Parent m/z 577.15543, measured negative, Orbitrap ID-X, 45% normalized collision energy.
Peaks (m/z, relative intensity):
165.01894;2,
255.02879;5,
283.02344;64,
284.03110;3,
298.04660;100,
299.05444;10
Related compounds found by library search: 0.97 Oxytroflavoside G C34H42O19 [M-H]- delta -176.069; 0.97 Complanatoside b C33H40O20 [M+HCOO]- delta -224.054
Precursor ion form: [M-H]-
Candidate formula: C27H30O14
Which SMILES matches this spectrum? O(C1OC(C)C(O)C(O)C1O)C1C(Oc2c(-c3ccc(O)cc3)oc3cc(OC)cc(O)c3c2=O)OC(CO)C1O
